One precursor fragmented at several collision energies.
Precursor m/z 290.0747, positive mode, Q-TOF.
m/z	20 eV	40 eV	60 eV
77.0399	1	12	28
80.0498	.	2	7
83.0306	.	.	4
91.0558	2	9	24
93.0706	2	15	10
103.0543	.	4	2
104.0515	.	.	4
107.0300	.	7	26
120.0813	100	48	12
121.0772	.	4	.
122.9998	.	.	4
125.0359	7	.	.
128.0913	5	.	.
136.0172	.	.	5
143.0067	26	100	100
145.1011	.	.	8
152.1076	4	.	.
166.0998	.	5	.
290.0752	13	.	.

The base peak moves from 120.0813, C8H10N+, at the lowest energy to 143.0067, C7H5ClF+, at the highest.
Anyone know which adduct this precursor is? [M+H-H2O]+. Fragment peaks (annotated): 143.0067 C7H5ClF+; 120.0813 C8H10N+; 107.0300 C7H4F+. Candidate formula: C16H15ClFNO2. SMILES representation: Cc1ccc(CO)cc1NC(=O)Cc1ccc(F)cc1Cl.
